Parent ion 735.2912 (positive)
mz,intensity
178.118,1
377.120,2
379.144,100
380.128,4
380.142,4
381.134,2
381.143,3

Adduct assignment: [2M+Na]+. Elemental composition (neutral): C15H24N4O4S. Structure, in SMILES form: Cc1cc(N2CCCC(NS(=O)(=O)C3CCOCC3)C2=O)n(C)n1. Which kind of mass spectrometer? Bruker timsTOF Pro 2. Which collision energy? 40 eV. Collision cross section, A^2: 257.5.
